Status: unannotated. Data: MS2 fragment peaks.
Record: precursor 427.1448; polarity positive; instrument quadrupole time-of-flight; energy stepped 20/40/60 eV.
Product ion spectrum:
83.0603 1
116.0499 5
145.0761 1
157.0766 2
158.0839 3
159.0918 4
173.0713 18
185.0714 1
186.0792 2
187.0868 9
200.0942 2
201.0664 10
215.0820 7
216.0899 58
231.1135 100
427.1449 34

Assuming [M+H]+, what neutral mass results? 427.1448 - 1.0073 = 426.1375 Da.
Accurate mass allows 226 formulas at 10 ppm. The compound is C21H22N4O4S (+3.2 ppm, 13 rings plus double bonds).
Key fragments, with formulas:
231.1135 C13H15N2O2+, loss of C8H8N2O2S
216.0899 C12H12N2O2+, loss of C9H11N2O2S
215.0820 C12H11N2O2+, loss of C9H12N2O2S
187.0868 C11H11N2O+, loss of C10H12N2O3S
116.0499 C8H6N+, loss of C13H17N3O4S
Structural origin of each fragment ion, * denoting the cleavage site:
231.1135 *C(c1cc(OC)cc(OC)c1)c1nccn1C
116.0499 *Cc1ccc(C#N)cc1
The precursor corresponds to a C21H22N4O4S species with structure COc1cc(OC)cc(C(NS(=O)(=O)Cc2ccc(C#N)cc2)c2nccn2C)c1.
